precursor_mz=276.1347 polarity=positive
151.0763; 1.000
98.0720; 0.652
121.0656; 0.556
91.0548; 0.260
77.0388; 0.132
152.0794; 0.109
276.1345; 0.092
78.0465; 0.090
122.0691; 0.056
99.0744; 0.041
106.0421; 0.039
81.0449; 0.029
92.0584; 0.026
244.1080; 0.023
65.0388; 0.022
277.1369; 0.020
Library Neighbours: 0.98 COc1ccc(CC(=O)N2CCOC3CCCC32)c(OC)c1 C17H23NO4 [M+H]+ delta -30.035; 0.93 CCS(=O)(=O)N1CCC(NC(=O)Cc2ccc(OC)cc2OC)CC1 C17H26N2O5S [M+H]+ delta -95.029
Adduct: [M+H]+
Candidate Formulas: C14H17N3O3 (+1.6 ppm), C12H19F2N3S (+2.4 ppm), C13H22ClNO3 (-5.1 ppm), C8H19F2N3O5 (-6.7 ppm), C14H17F4N (-8.3 ppm); 16 CHNOPSFCl formulas within 10 ppm
Formula: C14H17N3O3
Diagnostic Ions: 121.0656 = methoxybenzyl, 91.0548 = benzyl/tropylium, 77.0388 = phenyl
Smiles: COc1ccc(CC(=O)Nc2ccn(C)n2)c(OC)c1
Instrument: Bruker timsTOF Pro 2
Collision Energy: 20/40/60 eV combined
Ccs: 164.3
